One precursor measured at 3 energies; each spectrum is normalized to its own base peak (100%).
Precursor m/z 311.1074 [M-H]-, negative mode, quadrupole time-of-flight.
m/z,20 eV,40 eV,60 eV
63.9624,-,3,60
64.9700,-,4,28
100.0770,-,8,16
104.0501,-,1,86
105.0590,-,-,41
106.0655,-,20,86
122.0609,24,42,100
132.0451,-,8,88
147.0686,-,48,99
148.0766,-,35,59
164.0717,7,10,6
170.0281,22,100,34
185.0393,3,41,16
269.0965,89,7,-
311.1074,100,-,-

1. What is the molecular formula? C14H20N2O4S
2. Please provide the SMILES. CC(=O)Nc1ccc(C)c(S(=O)(=O)N2CCCC2CO)c1
